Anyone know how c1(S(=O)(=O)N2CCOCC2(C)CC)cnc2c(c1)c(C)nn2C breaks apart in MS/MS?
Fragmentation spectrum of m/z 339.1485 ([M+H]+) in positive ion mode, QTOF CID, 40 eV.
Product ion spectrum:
medium (5-30%): [128.108 [C7H14NO+], 148.088 [C8H10N3+], 161.096, 162.068, 162.091, 164.083, 174.078, 212.050 [C8H10N3O2S+], 253.076 [C10H13N4O2S+]]
tall (30-100%): [146.072 [C8H8N3+], 147.080, 210.034 [C8H8N3O2S+]]
CCS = 180.1
